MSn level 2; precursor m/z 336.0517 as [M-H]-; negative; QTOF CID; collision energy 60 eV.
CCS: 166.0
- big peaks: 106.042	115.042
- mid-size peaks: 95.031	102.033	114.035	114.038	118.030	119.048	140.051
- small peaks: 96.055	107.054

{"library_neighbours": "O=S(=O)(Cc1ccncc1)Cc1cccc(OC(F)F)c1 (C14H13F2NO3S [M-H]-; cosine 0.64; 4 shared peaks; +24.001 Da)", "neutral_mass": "337.0584", "formula": "C16H13F2NO3S", "fragments": "114.035 C8H4N-, 106.042 C7H6O-, 102.033 C7H4N-", "smiles": "N#Cc1cccc(CS(=O)(=O)Cc2cccc(OC(F)F)c2)c1"}
